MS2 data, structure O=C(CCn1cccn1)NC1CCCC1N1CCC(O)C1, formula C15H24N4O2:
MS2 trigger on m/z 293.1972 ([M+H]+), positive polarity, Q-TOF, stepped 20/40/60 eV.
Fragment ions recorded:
<pre>
mz=67.0548, rel=4, assignment=C5H7+
mz=72.0449, rel=15, assignment=C3H6NO+
mz=84.0812, rel=43, assignment=C5H10N+
mz=123.0555, rel=2, assignment=C6H7N2O+
mz=138.0916, rel=100, assignment=C8H12NO+
mz=154.1232, rel=4, assignment=C9H16NO+
mz=225.1600, rel=61, assignment=C12H21N2O2+
mz=293.1974, rel=52, assignment=C15H25N4O2+
</pre>
